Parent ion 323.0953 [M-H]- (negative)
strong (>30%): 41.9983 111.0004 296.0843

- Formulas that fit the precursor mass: C9H15ClF2N8O (+0.1 ppm), C19H17ClN2O (-1.1 ppm), C14H14F2N4O3 (-2.5 ppm); 31 CHNOPSFCl formulas within 5 ppm
- Neutral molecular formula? C19H17ClN2O
- Label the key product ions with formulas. 296.0843 C18H15ClNO-, 111.0004 C6H4Cl-, 41.9983 CNO-
- Which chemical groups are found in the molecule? amide; nitrile; benzene ring; aryl chloride
- SMILES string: N#CC1(c2ccc(NC(=O)c3ccc(Cl)cc3)cc2)CCCC1
- Which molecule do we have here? 4-chloro-N-[4-(1-cyanocyclopentyl)phenyl]benzamide
- Instrument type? Orbitrap ID-X
- Energy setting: NCE 60
